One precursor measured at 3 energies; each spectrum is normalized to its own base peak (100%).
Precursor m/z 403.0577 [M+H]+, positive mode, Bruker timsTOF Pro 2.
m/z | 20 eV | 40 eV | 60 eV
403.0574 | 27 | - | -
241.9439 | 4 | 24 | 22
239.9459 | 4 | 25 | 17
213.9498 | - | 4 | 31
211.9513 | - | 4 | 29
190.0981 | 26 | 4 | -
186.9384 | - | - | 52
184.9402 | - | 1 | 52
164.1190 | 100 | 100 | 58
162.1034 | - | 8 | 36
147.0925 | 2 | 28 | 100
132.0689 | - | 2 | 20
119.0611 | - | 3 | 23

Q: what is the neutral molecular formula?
C18H16BrFN4O
Write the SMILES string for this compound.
C1CC(c2cnccn2)CCN1C(=O)c1cc2c(F)cc(Br)cc2[nH]1
